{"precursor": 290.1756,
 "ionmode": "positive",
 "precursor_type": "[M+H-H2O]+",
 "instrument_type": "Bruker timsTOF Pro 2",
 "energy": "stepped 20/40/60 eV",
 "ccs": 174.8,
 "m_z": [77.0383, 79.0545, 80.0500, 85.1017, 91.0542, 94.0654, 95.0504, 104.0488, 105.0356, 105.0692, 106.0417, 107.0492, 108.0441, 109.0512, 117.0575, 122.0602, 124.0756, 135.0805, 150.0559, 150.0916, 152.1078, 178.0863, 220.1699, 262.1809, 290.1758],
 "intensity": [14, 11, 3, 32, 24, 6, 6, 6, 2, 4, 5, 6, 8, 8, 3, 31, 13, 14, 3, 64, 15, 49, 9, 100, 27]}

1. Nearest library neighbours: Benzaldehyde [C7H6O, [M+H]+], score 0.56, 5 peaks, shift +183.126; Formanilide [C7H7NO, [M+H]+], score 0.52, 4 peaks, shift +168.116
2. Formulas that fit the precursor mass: C17H25NO4 (+1.7 ppm), C14H26FNO5 (-2.0 ppm), C18H21N5 (-2.6 ppm), C17H26ClN3 (-8.6 ppm); 15 CHNOPSFCl formulas within 10 ppm
3. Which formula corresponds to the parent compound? C17H25NO4
4. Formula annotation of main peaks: 262.1809 C16H24NO2+, 178.0863 C10H12NO2+, 152.1078 C9H14NO+, 150.0916 C9H12NO+, 122.0602 C7H8NO+, 91.0542 C7H7+, 85.1017 C6H13+, 77.0383 C6H5+
5. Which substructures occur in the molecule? carboxylic acid, amide, benzene ring
6. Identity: 3-[(3-ethoxy-4-methylphenyl)carbamoyl]-2,2-diethylpropanoic acid
7. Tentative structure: CCOc1cc(NC(=O)CC(CC)(CC)C(=O)O)ccc1C
